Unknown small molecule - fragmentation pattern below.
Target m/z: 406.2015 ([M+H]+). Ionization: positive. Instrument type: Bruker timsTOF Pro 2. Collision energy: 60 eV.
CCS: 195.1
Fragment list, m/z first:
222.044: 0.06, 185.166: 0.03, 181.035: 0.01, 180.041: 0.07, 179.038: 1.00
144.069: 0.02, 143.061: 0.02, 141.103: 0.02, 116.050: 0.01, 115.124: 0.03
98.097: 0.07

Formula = C20H28ClN5O2
Smiles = CCCC(=O)NCC1CCCN(C(=O)NCc2nc3cccc(Cl)c3n2C)C1
